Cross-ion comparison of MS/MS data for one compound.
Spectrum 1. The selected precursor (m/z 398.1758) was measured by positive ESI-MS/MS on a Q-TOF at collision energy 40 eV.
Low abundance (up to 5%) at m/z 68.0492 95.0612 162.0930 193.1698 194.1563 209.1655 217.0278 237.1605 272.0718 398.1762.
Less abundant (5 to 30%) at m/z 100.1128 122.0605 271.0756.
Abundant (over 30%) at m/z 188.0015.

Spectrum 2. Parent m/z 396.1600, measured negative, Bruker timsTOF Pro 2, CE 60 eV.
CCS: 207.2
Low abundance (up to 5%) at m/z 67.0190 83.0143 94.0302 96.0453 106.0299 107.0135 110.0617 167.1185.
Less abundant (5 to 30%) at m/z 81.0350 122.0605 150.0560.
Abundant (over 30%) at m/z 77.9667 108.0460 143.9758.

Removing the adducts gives 397.1685 from 398.1758 as [M+H]+, 397.1673 from 396.1600 as [M-H]-.
State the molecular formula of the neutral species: C18H27N3O5S. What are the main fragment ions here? from the [M-H]- precursor, 150.0560 C8H8NO2-; 143.9758 C4H2NO3S-; 108.0460 C6H6NO-; 81.0350 C5H5O-; 77.9667 NO2S-. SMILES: Cc1oc(S(N)(=O)=O)cc1C(=O)N1CCC(C(=O)N2CCCC(C)C2)CC1.
